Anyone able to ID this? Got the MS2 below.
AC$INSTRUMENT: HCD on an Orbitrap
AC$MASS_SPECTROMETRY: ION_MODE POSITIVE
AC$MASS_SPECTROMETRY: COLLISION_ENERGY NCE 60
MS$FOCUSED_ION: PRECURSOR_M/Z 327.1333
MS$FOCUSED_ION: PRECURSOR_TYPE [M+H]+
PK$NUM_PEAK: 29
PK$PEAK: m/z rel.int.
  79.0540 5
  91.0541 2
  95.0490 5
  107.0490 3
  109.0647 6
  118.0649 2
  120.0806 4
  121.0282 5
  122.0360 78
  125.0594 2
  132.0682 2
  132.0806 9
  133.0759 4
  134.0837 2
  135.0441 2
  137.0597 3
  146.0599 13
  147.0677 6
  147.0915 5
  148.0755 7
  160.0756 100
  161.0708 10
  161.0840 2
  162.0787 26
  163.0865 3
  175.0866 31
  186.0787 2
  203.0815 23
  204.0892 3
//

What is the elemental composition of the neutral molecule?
C18H18N2O4
What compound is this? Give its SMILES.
COc1ccccc1OCC(=O)Nc1ccc2c(c1)CC(=O)N2C
